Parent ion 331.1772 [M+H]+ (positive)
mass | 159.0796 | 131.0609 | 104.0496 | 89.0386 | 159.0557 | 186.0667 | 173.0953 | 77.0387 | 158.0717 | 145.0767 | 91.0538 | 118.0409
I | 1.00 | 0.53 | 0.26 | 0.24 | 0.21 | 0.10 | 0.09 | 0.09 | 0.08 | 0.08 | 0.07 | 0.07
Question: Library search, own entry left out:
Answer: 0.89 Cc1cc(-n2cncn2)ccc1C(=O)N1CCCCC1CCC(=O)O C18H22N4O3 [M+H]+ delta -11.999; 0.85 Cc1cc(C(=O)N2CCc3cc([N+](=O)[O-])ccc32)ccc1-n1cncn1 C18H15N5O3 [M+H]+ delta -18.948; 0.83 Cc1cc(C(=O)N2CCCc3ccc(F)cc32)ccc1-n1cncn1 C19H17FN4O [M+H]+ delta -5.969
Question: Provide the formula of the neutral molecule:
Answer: C17H22N4O3
Question: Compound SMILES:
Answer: COCCC1COCCN1C(=O)c1ccc(-n2cncn2)c(C)c1
Question: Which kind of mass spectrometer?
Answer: Bruker timsTOF Pro 2
Question: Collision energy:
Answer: 60 eV
Question: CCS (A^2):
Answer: 189.4
